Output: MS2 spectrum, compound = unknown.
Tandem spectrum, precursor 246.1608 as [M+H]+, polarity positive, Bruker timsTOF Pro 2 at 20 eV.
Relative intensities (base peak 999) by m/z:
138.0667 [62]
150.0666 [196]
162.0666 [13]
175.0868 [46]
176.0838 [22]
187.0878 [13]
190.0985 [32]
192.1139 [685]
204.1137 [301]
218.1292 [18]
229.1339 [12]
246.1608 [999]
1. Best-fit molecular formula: C14H19N3O
2. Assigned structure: NC(=O)c1ccnc(N(CC2CC2)CC2CC2)c1
